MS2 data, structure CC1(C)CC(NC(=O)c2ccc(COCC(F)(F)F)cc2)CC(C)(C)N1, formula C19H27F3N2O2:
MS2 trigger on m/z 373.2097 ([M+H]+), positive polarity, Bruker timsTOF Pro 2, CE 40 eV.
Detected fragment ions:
81.070 : 0.08 "C6H9+"
95.086 : 0.02 "C7H11+"
123.117 : 0.21 "C9H15+"
217.048 : 1.00 "C10H8F3O2+"
234.074 : 0.05 "C10H11F3NO2+"
300.121 : 0.06 "C15H17F3NO2+"
